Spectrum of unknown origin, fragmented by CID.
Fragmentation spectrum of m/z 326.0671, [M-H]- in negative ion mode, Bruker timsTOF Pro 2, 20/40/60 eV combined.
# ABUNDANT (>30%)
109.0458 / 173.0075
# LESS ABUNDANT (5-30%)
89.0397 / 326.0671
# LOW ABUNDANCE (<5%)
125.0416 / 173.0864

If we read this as [M-H]-, the neutral should be 326.0671 + 1.0073 = 327.0744 Da.
70 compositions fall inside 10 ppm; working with C15H15F2NO3S (+0.9 ppm; RDBE 8).
Interpretation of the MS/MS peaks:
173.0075 C7H6FO2S-, loss of C8H8FNO
109.0458 C7H6F-, loss of C8H8FNO3S
89.0397 C7H5-, loss of C8H9F2NO3S
The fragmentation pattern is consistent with Cc1c(F)cccc1S(=O)(=O)NC(CO)c1ccccc1F, formula C15H15F2NO3S.
